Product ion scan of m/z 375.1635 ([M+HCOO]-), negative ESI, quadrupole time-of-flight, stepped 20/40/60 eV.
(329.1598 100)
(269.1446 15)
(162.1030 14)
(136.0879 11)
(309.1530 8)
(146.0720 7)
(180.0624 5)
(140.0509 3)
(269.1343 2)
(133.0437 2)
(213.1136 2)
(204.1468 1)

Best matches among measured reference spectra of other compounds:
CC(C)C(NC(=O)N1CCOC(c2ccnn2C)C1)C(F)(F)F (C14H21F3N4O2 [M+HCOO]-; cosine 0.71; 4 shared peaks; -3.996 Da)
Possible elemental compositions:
C10H24F2N6O2S (+1.0 ppm), C13H18N10O (-3.7 ppm), C15H21F3N4O (-4.4 ppm), C13H23FN6OS (+4.5 ppm); 44 CHNOPSFCl formulas within 10 ppm
Predicted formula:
C15H21F3N4O
Annotation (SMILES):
Cc1nc(C)c(C)c(N2CCCC(C(=O)NCC(F)(F)F)C2)n1
